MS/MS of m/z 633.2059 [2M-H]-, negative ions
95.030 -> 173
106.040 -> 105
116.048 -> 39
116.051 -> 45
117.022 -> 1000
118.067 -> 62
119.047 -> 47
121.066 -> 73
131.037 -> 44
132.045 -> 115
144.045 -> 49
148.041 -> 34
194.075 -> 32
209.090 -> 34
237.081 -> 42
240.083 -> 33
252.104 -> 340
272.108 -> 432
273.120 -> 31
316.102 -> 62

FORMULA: C17H16FNO4
FRAGMENTS: 240.083 C15H11FNO-; 148.041 C8H6NO2-; 144.045 C9H6NO-; 132.045 C8H6NO-; 121.066 C8H9O-; 117.022 C7H3NO-; 95.030 C6H4F-
SMILES: COc1ccccc1CCNC(=O)c1ccc(C(=O)O)cc1F
INSTRUMENT: Bruker timsTOF Pro 2
COLLISION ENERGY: 60 eV
CCS: 254.0
